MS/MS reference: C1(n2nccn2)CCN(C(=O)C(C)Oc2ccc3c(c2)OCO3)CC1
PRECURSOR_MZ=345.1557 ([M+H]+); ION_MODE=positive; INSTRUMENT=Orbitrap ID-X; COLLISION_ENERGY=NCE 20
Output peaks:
m/z 82.065 22 C5H8N+ / 84.081 22 C5H10N+ / 153.113 100 C7H13N4+ / 165.055 48 C9H9O3+ / 193.050 15 C10H9O4+ / 207.124 27 C10H15N4O+ / 208.132 47 / 345.156 42 C17H21N4O4+
